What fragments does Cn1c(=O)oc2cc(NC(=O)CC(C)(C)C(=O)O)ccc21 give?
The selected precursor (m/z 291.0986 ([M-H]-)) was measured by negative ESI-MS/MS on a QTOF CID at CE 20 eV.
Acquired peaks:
83.0503=3[C5H7O-]  127.0399=59[C6H7O3-]  148.0278=32[C7H4N2O2-]  163.0514=96[C8H7N2O2-]  175.0151=2[C8H3N2O3-]  232.0862=3[C12H12N2O3-]  247.1090=27[C13H15N2O3-]  258.0647=4[C13H10N2O4-]  273.0881=70[C14H13N2O4-]  291.0988=100[C14H15N2O5-]
